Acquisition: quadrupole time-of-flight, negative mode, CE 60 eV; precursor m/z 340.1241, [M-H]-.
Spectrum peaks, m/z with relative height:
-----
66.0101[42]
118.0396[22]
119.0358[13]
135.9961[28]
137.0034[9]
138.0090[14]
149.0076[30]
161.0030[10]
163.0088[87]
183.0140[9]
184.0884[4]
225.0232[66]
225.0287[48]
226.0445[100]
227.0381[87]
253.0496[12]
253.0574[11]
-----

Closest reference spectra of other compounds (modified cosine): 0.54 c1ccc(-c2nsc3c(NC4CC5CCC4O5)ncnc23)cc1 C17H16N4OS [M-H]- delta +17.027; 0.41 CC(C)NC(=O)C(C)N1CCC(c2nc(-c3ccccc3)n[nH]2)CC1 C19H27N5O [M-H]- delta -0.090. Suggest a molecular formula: C17H19N5OS. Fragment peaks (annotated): 227.0381 C11H7N4S-; 226.0445 C12H8N3S-; 225.0232 C11H5N4S-; 163.0088 C6H3N4S-; 135.9961 C5H2N3S-. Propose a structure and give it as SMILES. c12snc(-c3ccccc3)c1ncnc2NCCN1CCOCC1.
